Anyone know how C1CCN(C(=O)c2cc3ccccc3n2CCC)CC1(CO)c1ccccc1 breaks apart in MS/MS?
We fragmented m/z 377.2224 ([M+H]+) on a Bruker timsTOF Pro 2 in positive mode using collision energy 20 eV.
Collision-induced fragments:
{91.0543, 11} <C7H7+>;{129.0702, 3} <C10H9+>;{157.1018, 14} <C12H13+>;{160.1124, 12} <C11H14N+>;{172.1119, 3} <C12H14N+>;{174.1284, 12} <C12H16N+>;{186.0919, 100} <C12H12NO+>;{200.1075, 20} <C13H14NO+>;{218.1182, 25} <C13H16NO2+>;{359.2110, 8} <C24H27N2O+>;{377.2225, 84} <C24H29N2O2+>
